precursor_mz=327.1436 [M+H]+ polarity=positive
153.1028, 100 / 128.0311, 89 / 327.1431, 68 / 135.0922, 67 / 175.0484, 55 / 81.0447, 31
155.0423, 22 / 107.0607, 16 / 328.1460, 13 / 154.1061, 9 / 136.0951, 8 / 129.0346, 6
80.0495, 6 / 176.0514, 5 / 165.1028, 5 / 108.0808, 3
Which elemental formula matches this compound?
C15H17F3N4O
Which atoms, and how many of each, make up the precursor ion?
C15H18F3N4O+
Write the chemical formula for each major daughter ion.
175.0484 C7H6F3N2+, 153.1028 C8H13N2O+, 135.0922 C8H11N2+, 128.0311 C6H4F2N+, 81.0447 C4H5N2+
Structure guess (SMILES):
FC(F)(F)c1cccnc1NCC1CCCOC1c1ccn[nH]1
Which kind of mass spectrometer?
Bruker timsTOF Pro 2
CE:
20/40/60 eV combined
Collision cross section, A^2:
166.3
